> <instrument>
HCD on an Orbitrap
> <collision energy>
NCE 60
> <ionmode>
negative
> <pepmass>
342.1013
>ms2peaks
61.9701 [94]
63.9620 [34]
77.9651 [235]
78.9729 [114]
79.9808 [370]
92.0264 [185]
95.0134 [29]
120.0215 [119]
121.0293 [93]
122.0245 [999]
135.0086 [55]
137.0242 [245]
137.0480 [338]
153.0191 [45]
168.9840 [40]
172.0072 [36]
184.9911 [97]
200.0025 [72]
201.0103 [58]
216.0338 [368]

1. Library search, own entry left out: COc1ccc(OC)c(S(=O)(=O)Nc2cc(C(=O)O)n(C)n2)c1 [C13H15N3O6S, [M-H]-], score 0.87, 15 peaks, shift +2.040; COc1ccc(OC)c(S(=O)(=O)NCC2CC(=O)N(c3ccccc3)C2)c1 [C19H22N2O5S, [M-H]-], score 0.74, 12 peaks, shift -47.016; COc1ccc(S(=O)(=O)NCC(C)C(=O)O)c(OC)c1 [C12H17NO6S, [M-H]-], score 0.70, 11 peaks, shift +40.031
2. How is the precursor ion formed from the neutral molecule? [M-H]-
3. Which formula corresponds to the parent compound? C15H21NO6S
4. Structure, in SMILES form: COc1ccc(OC)c(S(=O)(=O)NC2(CC(=O)O)CCCC2)c1
